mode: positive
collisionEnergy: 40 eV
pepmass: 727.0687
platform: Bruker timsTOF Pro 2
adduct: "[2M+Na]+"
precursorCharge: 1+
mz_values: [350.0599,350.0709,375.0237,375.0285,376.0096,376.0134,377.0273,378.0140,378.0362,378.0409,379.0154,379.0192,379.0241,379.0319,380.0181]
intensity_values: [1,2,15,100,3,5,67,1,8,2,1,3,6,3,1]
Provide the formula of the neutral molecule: C16H14Cl2N2O3.
